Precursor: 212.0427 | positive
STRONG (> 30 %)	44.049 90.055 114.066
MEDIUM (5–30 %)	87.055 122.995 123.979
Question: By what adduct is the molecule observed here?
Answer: [M+H]+
Question: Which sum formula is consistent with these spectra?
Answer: C4H10N3O5P
Question: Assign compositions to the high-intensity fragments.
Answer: 114.066 C4H8N3O+; 90.055 C3H8NO2+; 44.049 C2H6N+
Question: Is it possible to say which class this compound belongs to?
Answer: Amino acids, peptides, and analogues
Question: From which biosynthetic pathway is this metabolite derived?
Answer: Amino acids and Peptides; Small peptides; Aminoacids
Question: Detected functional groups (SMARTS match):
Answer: carboxylic acid; guanidine
Question: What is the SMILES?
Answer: CN(CC(=O)O)C(N)=NP(=O)(O)O
Question: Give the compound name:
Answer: Phosphocreatine
Question: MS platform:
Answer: Orbitrap ID-X
Question: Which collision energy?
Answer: NCE 30%
